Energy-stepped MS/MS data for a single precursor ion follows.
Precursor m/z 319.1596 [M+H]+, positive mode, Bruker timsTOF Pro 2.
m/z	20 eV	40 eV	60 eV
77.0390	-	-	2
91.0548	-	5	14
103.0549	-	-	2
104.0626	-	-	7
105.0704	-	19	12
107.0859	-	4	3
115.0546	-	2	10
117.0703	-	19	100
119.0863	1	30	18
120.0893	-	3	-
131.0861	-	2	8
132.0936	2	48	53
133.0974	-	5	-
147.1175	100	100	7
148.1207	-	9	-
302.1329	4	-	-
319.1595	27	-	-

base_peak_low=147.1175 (C11H15+); base_peak_high=117.0703 (C9H9+)
Q: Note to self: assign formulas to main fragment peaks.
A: 147.1175 C11H15+, 132.0936 C10H12+, 119.0863 C9H11+, 117.0703 C9H9+, 91.0548 C7H7+
Q: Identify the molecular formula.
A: C16H22N4OS
Q: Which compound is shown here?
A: 2-(3-{[(4-tert-butylphenyl)methyl]sulfanyl}-5-methyl-4H-1,2,4-triazol-4-yl)acetamide
Q: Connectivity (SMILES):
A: c1(CSc2nnc(C)n2CC(N)=O)ccc(C(C)(C)C)cc1
